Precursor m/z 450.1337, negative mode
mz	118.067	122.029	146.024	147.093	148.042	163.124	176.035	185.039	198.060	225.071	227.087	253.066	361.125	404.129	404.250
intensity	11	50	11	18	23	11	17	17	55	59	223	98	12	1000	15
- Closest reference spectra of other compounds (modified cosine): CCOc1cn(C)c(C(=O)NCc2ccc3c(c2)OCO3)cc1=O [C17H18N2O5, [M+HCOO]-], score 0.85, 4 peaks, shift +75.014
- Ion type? [M+HCOO]-
- Calc. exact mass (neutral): 405.1358
- Formula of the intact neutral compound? C19H23N3O5S
- Total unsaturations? 10
- Proposed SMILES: CC(C)NS(=O)(=O)c1cccc(CNC(=O)NCc2ccc3c(c2)OCO3)c1
- MS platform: Bruker timsTOF Pro 2
- Which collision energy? stepped 20/40/60 eV
- Collision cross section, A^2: 202.2
